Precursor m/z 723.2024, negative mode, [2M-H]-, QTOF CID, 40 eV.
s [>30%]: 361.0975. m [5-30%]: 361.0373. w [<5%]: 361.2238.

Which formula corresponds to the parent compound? C16H18N4O4S
Label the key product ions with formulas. 361.0975 C16H17N4O4S-
